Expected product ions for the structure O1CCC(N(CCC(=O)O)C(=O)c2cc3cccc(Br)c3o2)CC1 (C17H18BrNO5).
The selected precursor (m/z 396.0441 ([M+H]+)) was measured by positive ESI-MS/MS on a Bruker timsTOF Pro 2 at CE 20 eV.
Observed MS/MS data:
396.045 6 C17H19BrNO5+
378.034 12 C17H17BrNO4+
311.987 60 C12H11BrNO4+
293.976 100 C12H9BrNO3+
253.981 3 C10H9BrNO2+
251.966 26 C10H7BrNO2+
222.939 7 C9H4BrO2+
85.065 10 C5H9O+
CCS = 178.7
